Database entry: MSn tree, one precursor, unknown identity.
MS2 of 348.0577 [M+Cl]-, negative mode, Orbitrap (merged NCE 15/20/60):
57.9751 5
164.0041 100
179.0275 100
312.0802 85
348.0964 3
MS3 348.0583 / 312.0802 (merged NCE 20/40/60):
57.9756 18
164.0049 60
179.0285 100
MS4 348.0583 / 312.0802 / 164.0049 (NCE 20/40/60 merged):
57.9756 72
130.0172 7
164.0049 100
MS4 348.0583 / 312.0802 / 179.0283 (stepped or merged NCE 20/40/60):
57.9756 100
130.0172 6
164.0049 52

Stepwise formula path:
C16H15ClN3O2S-, minus ClH gives C16H14N3O2S-, minus C9H10NO gives C7H4N2OS-
C16H15ClN3O2S-, minus ClH gives C16H14N3O2S-, minus C8H7NO gives C8H7N2OS-
Which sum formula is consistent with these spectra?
C16H15N3O2S
SMILES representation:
COc1ccc2nc(NC(=O)Nc3cccc(C)c3)sc2c1
Identify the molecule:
1-(6-methoxy-1,3-benzothiazol-2-yl)-3-(3-methylphenyl)urea
